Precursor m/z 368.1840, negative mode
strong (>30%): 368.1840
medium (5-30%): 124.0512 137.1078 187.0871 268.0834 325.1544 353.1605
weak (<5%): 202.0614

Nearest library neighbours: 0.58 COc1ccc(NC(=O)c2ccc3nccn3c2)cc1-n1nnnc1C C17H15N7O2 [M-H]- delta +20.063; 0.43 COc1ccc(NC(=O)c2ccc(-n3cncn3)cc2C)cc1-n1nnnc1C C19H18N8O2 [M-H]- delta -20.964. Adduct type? [M-H]-. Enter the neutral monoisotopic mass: 369.1913. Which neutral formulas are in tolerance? C18H23N7O2 (-0.1 ppm), C10H27N9O4S (+1.6 ppm), C13H26F3N7S (-2.6 ppm), C12H29Cl2N9 (-2.8 ppm), C16H28N5O3P (-4.6 ppm); 24 CHNOPSFCl formulas within 5 ppm. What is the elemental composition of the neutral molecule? C18H23N7O2. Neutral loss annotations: CH3 (a methyl radical) to 353.1605. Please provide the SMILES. n1nnn(-c2cc(NC(=O)c3cnn(C(C)(C)C)c3C)ccc2OC)c1C. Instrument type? Orbitrap ID-X. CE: NCE 20%.
